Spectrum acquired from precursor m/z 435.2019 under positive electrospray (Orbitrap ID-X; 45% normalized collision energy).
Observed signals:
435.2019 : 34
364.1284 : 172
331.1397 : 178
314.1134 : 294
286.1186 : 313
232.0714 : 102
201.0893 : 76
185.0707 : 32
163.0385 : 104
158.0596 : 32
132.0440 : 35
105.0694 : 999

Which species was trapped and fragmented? [M+H]+. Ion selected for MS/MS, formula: C24H27N4O4+. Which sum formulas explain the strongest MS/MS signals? 331.1397 C16H19N4O4+; 314.1134 C16H16N3O4+; 286.1186 C15H16N3O3+; 232.0714 C11H10N3O3+; 105.0694 C8H9+. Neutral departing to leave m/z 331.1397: C8H8. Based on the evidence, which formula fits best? C24H26N4O4. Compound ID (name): METHYL 2-(4-CARBAMOYLPIPERIDIN-1-YL)-4-OXO-3-(2-PHENYLETHYL)-3,4-DIHYDROQUINAZOLINE-7-CARBOXYLATE. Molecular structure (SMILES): COC(=O)c1ccc2c(=O)n(CCc3ccccc3)c(N3CCC(C(N)=O)CC3)nc2c1.
